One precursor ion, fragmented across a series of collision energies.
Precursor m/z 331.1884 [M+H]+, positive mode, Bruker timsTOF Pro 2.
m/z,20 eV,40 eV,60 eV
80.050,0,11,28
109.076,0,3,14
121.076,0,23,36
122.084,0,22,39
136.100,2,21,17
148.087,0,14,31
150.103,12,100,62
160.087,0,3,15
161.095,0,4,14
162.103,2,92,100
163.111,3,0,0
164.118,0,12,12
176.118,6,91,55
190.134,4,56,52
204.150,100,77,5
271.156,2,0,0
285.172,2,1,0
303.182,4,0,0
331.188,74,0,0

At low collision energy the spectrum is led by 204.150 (C12H18N3+); at high energy, 162.103 (C9H12N3+) takes over.
Fragments: 204.150 C12H18N3+; 190.134 C11H16N3+; 176.118 C10H14N3+; 164.118 C9H14N3+; 162.103 C9H12N3+; 160.087 C9H10N3+; 150.103 C8H12N3+; 148.087 C8H10N3+
Formula: C16H22N6O2
Smiles: COC(=O)c1cn(C2CCCN(c3nc(C)nc(C)c3C)C2)nn1
